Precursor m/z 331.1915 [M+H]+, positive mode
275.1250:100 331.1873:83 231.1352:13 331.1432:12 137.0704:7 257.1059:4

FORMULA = C21H22N4
PRECURSOR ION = C21H23N4+
GROUPS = aniline nitrogen, benzene ring, pyrrolidine
SMILES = Cc1nc2ccccc2nc1N1CC2CN(c3ccccc3)CC2C1
INSTRUMENT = Orbitrap ID-X
COLLISION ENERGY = NCE 20
